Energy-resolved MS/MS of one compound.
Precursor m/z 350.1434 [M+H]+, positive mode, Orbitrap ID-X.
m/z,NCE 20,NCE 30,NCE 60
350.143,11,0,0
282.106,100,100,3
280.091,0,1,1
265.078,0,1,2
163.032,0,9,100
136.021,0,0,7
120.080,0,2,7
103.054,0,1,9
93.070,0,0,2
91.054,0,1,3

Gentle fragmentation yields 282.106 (C16H16N3S+) as the main ion, while stronger fragmentation makes 163.032 (C8H7N2S+) the main ion.
Major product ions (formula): 282.106 C16H16N3S+; 163.032 C8H7N2S+
Proposed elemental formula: C19H19N5S
Proposed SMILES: Cc1nc(NCc2ccccc2Cn2ccnc2)c2c(C)csc2n1
